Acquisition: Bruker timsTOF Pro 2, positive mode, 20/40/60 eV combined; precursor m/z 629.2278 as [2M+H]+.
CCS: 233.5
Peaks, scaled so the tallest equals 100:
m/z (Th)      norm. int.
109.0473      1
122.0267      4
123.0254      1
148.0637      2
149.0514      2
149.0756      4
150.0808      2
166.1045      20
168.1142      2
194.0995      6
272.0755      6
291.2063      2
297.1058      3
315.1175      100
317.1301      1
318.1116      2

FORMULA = C14H19FN2O3S
SMILES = CC(NS(C)(=O)=O)C(=O)N1CC(C)(c2ccccc2F)C1
